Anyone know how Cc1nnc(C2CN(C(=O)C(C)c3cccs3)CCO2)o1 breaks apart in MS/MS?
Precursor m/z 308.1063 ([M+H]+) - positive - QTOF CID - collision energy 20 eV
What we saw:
INTENSE (above 30% of base peak):
111.0267 / 139.0218 / 170.0932
MODERATE (5-30%):
290.0962 / 308.1067
FAINT (below 5%):
182.0641
Collision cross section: 162.4
